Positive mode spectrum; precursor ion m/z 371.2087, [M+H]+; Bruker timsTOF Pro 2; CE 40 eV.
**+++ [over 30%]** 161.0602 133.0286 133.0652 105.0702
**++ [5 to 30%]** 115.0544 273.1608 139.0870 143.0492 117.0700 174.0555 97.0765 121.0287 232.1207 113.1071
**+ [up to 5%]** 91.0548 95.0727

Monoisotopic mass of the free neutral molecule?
370.2005
Parent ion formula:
C20H27N4O3+
Major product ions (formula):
161.0602 C10H9O2+; 133.0652 C9H9O+; 133.0286 C8H5O2+; 115.0544 C9H7+; 105.0702 C8H9+
Composition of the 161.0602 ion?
C10H9O2+
Proposed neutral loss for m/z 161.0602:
C10H18N4O
Write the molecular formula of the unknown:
C20H26N4O3
Ring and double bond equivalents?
10
Q: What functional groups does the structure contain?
amide; tertiary amine; benzene ring; piperazine
Candidate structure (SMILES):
O(CC=C)c1ccccc1C(=O)N1CCN(C(C)c2nc(CC)no2)CC1
